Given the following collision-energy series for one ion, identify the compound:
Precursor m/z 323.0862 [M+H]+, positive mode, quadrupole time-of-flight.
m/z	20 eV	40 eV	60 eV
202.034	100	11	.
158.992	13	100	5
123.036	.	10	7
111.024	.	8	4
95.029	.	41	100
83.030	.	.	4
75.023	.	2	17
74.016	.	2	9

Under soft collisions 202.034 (C8H9FNO2S+) leads; under hard collisions 95.029 (C6H4F+) leads.
Question: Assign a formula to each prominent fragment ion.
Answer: 202.034 C8H9FNO2S+; 158.992 C6H4FO2S+; 95.029 C6H4F+; 75.023 C6H3+
Question: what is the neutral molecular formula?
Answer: C15H15FN2O3S
Question: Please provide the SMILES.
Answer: c1(NC(=O)CN(C)S(=O)(=O)c2ccccc2F)ccccc1
